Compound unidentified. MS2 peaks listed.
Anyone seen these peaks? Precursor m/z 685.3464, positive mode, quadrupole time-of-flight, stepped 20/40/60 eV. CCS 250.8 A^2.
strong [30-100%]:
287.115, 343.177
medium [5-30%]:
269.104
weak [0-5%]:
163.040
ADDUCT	[2M+H]+
NEUTRAL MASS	342.1692
PRECURSOR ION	C36H45N8O6+
FRAGMENTS	343.177 C18H23N4O3+; 287.115 C14H15N4O3+; 269.104 C14H13N4O2+
FORMULA	C18H22N4O3
RDBE	10
GROUPS	ester; amide; benzene ring
SMILES	Cc1cc(C(=O)OC(C)(C)C)cc(C(=O)N2CCn3cnnc3C2)c1
